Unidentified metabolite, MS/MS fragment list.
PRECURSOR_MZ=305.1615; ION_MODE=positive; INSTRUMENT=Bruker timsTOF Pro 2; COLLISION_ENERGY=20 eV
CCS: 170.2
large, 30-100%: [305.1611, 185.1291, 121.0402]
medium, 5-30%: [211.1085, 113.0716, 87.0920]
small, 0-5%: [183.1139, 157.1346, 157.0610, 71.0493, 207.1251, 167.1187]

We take [M+H]+, so the intact neutral weighs 305.1615 - 1.0073 = 304.1542 Da.
Note: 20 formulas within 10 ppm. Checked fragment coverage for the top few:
C12H21FN4O4 -1.5 ppm, 67%
C15H20N4O3 +2.2 ppm, 100%
C9H21N8O2P +5.6 ppm, 100%
C10H18F2N8O -9.7 ppm, 80%
Candidate C15H20N4O3 preferred (+2.2 ppm, RDBE 8); candidates such as C9H21N8O2P achieve the same coverage only with more heteroatom kinds.
Fragments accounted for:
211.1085 C10H15N2O3+, loss of C5H6N2
185.1291 C9H17N2O2+, loss of C6H4N2O
183.1139 C9H15N2O2+, loss of C6H6N2O
121.0402 C6H5N2O+, loss of C9H16N2O2
113.0716 C5H9N2O+, loss of C10H12N2O2
87.0920 C4H11N2+, loss of C11H10N2O3
Q: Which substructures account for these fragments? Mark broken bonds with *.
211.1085 *C(=O)N1CCN(C(=O)C2CCCO2)CC1
185.1291 *N1CCN(C(=O)C2CCCO2)CC1
183.1139 *N1CCN(C(=O)C2CCCO2)CC1
121.0402 *C(=O)Nc1cccnc1
It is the C15H20N4O3 compound drawn as O=C(Nc1cccnc1)N1CCN(C(=O)C2CCCO2)CC1.
